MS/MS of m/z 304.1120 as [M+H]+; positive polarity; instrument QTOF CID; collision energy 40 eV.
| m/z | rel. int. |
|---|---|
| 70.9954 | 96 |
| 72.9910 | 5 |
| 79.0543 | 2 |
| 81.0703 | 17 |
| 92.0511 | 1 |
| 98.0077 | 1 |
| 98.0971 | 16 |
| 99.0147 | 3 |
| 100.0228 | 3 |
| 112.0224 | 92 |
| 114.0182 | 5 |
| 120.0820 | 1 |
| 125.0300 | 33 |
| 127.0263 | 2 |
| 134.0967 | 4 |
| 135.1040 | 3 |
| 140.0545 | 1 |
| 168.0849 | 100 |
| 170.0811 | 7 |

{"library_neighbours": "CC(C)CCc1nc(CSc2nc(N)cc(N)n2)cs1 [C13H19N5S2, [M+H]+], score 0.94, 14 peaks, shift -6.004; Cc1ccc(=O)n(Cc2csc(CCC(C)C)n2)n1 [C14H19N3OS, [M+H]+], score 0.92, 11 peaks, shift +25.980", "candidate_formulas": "C7H19ClFN7OS (+1.0 ppm), C12H18FN3O3S (-1.9 ppm), C15H17N3O2S (+1.9 ppm), C17H18ClNO2 (+7.0 ppm), C12H21N3O2S2 (-9.2 ppm); 45 CHNOPSFCl formulas within 10 ppm", "formula": "C15H17N3O2S", "precursor_ion": "C15H18N3O2S+", "rdbe": "9", "smiles": "s1cc(Cn2c(=O)oc3cccnc32)nc1CCC(C)C"}
